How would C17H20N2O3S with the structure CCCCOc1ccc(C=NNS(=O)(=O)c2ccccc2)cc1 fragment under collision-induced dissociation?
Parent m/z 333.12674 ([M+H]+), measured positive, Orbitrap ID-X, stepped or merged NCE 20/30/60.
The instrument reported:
pic 80.04912 intensité 97
pic 107.04893 intensité 110
pic 107.06006 intensité 127
pic 108.04403 intensité 74
pic 117.04438 intensité 29
pic 125.00529 intensité 29
pic 135.05506 intensité 1000
pic 136.06298 intensité 34
pic 143.01595 intensité 56
pic 191.11787 intensité 810
pic 192.12564 intensité 253
pic 333.12640 intensité 723
